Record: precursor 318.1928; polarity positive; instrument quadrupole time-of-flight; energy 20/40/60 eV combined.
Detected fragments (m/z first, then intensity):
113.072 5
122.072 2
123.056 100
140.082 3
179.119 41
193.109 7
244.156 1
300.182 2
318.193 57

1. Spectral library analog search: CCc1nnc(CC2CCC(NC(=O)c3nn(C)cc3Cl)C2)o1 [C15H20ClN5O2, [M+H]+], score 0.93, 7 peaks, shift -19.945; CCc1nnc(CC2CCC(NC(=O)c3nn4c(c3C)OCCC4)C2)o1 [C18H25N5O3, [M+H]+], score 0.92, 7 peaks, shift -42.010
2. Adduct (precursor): [M+H]+
3. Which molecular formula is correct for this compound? C16H23N5O2
4. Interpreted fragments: 179.119 C10H15N2O+; 123.056 C6H7N2O+; 113.072 C5H9N2O+
5. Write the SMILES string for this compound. Cc1cc(C(=O)NC2CCC(Cc3nnc(CC)o3)C2)nn1C
